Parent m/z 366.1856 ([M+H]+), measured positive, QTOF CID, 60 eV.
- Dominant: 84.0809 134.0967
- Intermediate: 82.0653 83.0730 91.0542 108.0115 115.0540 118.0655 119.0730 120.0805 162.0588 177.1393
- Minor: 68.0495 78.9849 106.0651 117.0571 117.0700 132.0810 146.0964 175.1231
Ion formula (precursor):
C18H28N3O3S+
MS2 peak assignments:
177.1393 C11H17N2+, 162.0588 C6H12NO2S+, 134.0967 C9H12N+, 119.0730 C8H9N+, 84.0809 C5H10N+
Formula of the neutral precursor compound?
C18H27N3O3S
Which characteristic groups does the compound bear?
amide, aniline nitrogen, sulfonamide, benzene ring, piperidine, piperazine
In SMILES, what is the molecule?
Cc1ccccc1N1CCN(C(=O)C2CCCN(S(C)(=O)=O)C2)CC1
